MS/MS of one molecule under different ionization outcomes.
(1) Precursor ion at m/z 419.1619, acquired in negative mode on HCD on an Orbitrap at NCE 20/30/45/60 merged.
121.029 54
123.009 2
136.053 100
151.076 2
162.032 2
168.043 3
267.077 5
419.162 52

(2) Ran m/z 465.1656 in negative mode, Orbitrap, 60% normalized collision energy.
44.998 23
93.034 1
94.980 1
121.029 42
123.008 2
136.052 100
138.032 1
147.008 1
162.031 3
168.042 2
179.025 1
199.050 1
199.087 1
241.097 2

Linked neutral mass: 420.1692 from 419.1619 as [M-H]-; 420.1674 from 465.1656 as [M+HCOO]-
Chemical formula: C24H24N2O5. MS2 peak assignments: from the [M+HCOO]- precursor, 136.052 C8H8O2-; 121.029 C7H5O2-. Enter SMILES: COc1ccc(CC(=O)Nc2ccc3c(c2)CN(C(=O)c2ccco2)CC3)cc1OC.
